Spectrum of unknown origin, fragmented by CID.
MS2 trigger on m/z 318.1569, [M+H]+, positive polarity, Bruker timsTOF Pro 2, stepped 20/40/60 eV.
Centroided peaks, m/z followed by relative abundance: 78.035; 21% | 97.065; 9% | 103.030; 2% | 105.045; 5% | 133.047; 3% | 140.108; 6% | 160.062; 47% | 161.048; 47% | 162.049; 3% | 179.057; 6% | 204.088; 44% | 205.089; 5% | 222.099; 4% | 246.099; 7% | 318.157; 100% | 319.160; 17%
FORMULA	C15H19N5O3
SMILES	O1CCN(C(=O)c2ccnc3c2nnn3C)C(C2CCCO2)C1
